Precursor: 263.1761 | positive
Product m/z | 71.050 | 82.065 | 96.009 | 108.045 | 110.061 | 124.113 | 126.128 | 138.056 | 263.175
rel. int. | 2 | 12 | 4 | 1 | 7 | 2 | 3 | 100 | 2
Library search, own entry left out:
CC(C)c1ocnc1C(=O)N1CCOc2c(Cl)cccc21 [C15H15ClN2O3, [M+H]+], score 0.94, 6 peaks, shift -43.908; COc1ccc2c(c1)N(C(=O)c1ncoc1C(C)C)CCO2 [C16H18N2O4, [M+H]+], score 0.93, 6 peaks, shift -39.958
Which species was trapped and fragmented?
[M+H]+
What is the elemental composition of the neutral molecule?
C15H22N2O2
Structure, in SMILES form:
C1CCC2CN(C(=O)c3ncoc3C(C)C)CC2C1
Instrument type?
Bruker timsTOF Pro 2
CE:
40 eV
CCS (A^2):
162.0
